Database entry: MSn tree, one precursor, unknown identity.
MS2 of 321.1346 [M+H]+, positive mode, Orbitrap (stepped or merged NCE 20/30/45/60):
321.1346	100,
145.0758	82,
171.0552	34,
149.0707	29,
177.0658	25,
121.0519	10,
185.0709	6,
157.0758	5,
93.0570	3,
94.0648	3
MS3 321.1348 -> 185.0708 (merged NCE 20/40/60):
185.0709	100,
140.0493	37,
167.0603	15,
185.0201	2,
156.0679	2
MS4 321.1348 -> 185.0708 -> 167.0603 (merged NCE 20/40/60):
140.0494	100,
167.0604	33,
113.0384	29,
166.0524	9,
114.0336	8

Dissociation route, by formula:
C18H17N4O2+ -(C7H8N2O)-> C11H9N2O+ -(H2O)-> C11H7N2+
1. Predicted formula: C18H16N4O2
2. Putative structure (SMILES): c1cc(=O)n(CC(=O)Nc2cccc3ncccc23)nc1C1CC1
